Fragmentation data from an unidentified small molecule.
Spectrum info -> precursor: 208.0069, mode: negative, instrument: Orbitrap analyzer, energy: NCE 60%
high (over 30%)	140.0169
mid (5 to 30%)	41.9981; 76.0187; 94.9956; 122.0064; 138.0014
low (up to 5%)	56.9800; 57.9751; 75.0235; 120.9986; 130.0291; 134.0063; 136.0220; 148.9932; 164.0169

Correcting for [M-H]-, the parent compound comes out at 208.0069 + 1.0073 = 209.0142 Da.
We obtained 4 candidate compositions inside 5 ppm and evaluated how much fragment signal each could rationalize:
C7H9F2NS2 -1.3 ppm, 30%
C9H7NO3S -2.3 ppm, 100%
C6H5F2NO5 +2.9 ppm, 8%
C7HF2N5O -3.5 ppm, 3%
No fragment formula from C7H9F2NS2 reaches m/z 140.0169, yet C9H7NO3S explains it as C6H6NOS-.
Record: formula C9H7NO3S; mass accuracy -2.3 ppm; RDBE 7; chosen by fragment support.
Given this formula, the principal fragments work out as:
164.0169 C8H6NOS-, loss of carbon dioxide (CO2)
148.9932 C7H3NOS-, loss of C2H3O2
140.0169 C6H6NOS-, loss of C3O2
138.0014 C6H4NOS-, loss of C3H2O2
136.0220 C7H6NS-, loss of C2O3
122.0064 C6H4NS-, loss of C3H2O3
41.9981 CNO-, loss of C8H6O2S; cyanate
Suggested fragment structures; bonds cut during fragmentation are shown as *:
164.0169 *c1ccc2c(c1)SCC(=O)N2
Best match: N1C(=O)CSc2cc(C(=O)O)ccc21 [C9H7NO3S]
